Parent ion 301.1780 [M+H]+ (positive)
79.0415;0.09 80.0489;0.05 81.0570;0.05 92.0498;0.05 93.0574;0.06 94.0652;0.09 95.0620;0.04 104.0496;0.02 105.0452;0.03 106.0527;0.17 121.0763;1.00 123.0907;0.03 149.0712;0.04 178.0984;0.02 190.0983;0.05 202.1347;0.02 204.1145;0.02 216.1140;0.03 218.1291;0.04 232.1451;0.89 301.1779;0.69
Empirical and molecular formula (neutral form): C15H20N6O
What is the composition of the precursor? C15H21N6O+
Major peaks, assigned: 232.1451 C13H18N3O+; 121.0763 C7H9N2+; 106.0527 C6H6N2+; 94.0652 C6H8N+; 79.0415 C5H5N+
Suggested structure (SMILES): CN(C)c1ccnc(C(=O)N2CCCC2Cn2ccnn2)c1
Name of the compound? N,N-dimethyl-2-[(2S)-2-[(1H-1,2,3-triazol-1-yl)methyl]pyrrolidine-1-carbonyl]pyridin-4-amine
Instrument: Bruker timsTOF Pro 2
Which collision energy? stepped 20/40/60 eV
Collision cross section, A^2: 167.2
